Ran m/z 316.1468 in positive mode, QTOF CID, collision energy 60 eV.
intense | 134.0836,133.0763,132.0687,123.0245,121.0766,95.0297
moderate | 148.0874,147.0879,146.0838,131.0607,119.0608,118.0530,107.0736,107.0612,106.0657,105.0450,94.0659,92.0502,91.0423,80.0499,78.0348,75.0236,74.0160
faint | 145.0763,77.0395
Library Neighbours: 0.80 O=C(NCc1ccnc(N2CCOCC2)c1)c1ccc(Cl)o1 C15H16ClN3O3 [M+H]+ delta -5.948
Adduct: [M+H]+
Candidate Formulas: C12H21F4N3S (+0.9 ppm), C17H18FN3O2 (+3.9 ppm), C12H16F3N7 (-7.6 ppm); 35 CHNOPSFCl formulas within 10 ppm
Formula: C17H18FN3O2
Groups: amide; benzene ring; pyridine; morpholine; aryl fluoride
Smiles: O=C(NCc1ccnc(N2CCOCC2)c1)c1cccc(F)c1
